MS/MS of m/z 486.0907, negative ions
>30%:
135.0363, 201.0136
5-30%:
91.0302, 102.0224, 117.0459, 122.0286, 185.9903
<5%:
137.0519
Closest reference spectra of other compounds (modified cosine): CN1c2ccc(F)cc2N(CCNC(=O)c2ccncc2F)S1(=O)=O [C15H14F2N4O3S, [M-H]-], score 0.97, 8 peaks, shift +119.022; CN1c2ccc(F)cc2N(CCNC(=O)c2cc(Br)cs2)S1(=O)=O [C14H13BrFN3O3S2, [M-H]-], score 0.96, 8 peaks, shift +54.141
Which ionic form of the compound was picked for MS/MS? [M+HCOO]-
Candidate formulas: C19H21ClFN3O4S (-0.1 ppm), C22H17ClF5NO (+1.4 ppm), C18H20ClN3O8 (-3.2 ppm), C17H26ClFNO5PS (-3.8 ppm), C17H12FN9O5 (-4.6 ppm); 144 CHNOPSFCl formulas within 5 ppm
Which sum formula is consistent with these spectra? C19H21ClFN3O4S
Fragment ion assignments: 201.0136 C7H6FN2O2S-; 135.0363 C7H4FN2-; 117.0459 C7H5N2-
Structure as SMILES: CN1c2ccc(F)cc2N(CCNC(=O)C(C)(C)Oc2ccc(Cl)cc2)S1(=O)=O
Which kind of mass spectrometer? Orbitrap ID-X, MSn scans merged into one pseudo-MS2
Energy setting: stepped or merged NCE 15/20/40/60
